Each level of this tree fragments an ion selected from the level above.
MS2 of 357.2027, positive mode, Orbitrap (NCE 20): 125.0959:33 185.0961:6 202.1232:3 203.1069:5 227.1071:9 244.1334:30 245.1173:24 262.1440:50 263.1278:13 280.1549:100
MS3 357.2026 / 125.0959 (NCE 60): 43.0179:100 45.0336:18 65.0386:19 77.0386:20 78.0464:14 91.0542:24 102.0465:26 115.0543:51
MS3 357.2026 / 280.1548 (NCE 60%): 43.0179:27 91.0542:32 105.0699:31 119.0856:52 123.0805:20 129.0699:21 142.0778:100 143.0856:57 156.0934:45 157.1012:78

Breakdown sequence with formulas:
C17H29N2O6+, minus C9H16N2O5 gives C8H13O+
C17H29N2O6+, minus C2H7NO2 gives C15H22NO4+
1. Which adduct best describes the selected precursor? [M+NH4]+
2. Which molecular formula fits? C17H25NO6
3. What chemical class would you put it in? Organoheterocyclic compounds > Piperidines > Piperidinones
4. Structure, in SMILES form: CC(=O)OC1(C)CC(C)C(=O)C(C(O)CC2CC(=O)NC(=O)C2)C1
5. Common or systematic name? Acetoxycycloheximide
